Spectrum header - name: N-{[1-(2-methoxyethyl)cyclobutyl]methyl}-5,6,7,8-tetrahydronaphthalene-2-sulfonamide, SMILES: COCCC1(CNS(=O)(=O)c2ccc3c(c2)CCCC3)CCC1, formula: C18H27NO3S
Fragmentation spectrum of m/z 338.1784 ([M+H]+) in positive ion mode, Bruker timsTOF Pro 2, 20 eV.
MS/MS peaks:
+++ > 30 %:
95.0861 [C7H11+], 195.0481 [C10H11O2S+], 306.1523 [C17H24NO2S+]
++ 5–30 %:
131.0865 [C10H11+], 212.0749 [C10H14NO2S+], 224.0747 [C11H14NO2S+]
+ ≤ 5 %:
110.0970 [C7H12N+], 338.1793 [C18H28NO3S+]
Ion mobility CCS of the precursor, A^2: 179.9
